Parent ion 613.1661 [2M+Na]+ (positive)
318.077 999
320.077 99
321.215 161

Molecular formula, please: C14H17NO4S
Give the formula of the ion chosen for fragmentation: C28H34N2NaO8S2+
How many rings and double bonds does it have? 7
Instrument: Bruker timsTOF Pro 2
Energy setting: 40 eV
Collision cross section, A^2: 244.3
